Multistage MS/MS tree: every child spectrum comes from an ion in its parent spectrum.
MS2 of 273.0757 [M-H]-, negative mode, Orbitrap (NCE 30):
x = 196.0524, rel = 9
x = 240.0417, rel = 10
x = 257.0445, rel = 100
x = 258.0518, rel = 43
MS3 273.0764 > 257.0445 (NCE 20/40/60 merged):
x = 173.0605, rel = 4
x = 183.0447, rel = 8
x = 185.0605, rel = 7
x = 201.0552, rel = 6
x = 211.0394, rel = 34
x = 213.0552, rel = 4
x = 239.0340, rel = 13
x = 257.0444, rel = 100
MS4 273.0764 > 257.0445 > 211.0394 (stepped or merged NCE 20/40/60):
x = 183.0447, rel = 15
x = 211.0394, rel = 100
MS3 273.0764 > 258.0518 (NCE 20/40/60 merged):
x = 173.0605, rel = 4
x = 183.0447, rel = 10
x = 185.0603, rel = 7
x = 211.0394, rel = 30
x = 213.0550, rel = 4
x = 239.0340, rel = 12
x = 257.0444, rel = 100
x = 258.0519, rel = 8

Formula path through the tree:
C15H13O5- -(CH4)-> C14H9O5- -(CH2O2)-> C13H7O3-
C15H13O5- -(CH3)-> C14H10O5-
1. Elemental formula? C15H14O5
2. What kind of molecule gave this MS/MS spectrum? Stilbenes
3. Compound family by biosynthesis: Shikimates and Phenylpropanoids > Stilbenoids
4. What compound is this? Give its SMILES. Oc1cc(C=Cc2cc(O)cc(O)c2)cc(O)c1OC
5. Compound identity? (E)-4-Methoxystilbene-3,3',5,5'-tetrol
